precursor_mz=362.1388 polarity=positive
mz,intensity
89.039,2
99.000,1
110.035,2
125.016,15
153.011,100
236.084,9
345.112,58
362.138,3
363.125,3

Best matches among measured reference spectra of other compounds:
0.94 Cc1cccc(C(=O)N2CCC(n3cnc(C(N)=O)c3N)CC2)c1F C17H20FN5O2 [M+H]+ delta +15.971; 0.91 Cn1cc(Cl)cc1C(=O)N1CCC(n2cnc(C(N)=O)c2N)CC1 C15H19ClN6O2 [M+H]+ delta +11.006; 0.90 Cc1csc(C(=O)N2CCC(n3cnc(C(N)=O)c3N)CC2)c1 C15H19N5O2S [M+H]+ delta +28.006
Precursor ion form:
[M+H]+
Suggest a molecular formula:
C17H20ClN5O2
Product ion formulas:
345.112 C17H18ClN4O2+; 236.084 C13H15ClNO+; 153.011 C8H6ClO+; 125.016 C7H6Cl+
Losses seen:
H3N (ammonia) to 345.112
Diagnostic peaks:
125.016 = chlorobenzyl
Which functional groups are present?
amide; benzene ring; piperidine; imidazole; aryl chloride
Structure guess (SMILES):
c1(N)c(C(N)=O)ncn1C1CCN(C(=O)c2ccc(C)cc2Cl)CC1
Which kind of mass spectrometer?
Bruker timsTOF Pro 2
Which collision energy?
stepped 20/40/60 eV
Collision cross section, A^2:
189.2
